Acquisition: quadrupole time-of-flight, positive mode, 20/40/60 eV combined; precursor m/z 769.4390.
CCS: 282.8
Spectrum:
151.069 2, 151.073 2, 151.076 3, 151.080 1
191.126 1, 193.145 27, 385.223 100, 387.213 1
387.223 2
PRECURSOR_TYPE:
[2M+H]+
Enter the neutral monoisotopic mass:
384.2161
Deduce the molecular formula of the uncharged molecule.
C21H28N4O3
Degrees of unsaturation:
10
Structure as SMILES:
COc1ccc(OC)c(CCC(=O)N2CCC(c3n[nH]c(C4CC4)n3)CC2)c1
